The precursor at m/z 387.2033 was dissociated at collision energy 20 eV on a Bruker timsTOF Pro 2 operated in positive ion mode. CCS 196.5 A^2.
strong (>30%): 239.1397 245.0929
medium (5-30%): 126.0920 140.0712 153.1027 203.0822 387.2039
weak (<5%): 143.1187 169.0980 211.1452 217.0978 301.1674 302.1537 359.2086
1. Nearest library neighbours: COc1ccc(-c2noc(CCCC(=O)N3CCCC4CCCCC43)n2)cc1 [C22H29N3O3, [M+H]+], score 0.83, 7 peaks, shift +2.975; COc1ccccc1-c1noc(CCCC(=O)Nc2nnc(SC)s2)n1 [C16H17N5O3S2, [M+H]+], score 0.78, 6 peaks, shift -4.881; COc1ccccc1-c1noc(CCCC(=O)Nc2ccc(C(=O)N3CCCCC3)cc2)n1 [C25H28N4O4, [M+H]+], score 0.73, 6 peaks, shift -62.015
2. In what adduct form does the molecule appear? [M+H]+
3. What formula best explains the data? C20H26N4O4
4. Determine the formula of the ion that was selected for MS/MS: C20H27N4O4+
5. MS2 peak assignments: 245.0929 C13H13N2O3+; 217.0978 C12H13N2O2+; 203.0822 C11H11N2O2+; 153.1027 C8H13N2O+; 143.1187 C7H15N2O+; 140.0712 C7H10NO2+; 126.0920 C7H12NO+
6. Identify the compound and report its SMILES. COc1ccc(-c2noc(CCCC(=O)N3CCN(C)C(=O)C3(C)C)n2)cc1
